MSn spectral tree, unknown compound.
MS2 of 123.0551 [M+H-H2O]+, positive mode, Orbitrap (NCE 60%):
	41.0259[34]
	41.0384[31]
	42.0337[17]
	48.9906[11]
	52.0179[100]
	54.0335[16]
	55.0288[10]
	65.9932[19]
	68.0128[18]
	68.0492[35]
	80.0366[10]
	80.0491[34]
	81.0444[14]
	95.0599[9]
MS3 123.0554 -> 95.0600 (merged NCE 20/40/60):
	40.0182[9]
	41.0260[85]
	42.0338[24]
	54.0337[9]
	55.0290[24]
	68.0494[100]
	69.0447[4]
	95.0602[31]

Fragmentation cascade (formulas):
C6H7N2O+ -(CO)-> C5H7N2+
Formula: C6H8N2O2
Smiles: CCc1ncc(C(=O)O)[nH]1
